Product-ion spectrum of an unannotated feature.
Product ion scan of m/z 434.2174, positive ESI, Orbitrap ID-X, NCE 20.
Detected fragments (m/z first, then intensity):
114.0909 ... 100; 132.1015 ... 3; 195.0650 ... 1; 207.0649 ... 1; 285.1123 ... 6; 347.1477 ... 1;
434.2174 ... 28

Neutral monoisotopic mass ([M+H]+): 434.2174 - 1.0073 = 433.2101 Da
Taking C23H31NO7 from the 53 candidates at 5 ppm (+0.2 ppm error, RDBE 9).
Annotated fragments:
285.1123 C17H17O4+, loss of C6H15NO3
114.0909 C6H12NO+, loss of C17H20O6
Fragment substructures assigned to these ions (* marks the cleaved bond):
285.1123 *C(=O)CCC(C)=CCc1c(*)c2c(c(C)c1OC)COC2=O
114.0909 *CCN1CCOCC1
Is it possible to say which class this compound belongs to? Isocoumarans / Isobenzofuranones
Answer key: mycophenolate mofetil (C23H31NO7); SMILES COc1c(C)c2c(c(O)c1CC=C(C)CCC(=O)OCCN1CCOCC1)C(=O)OC2
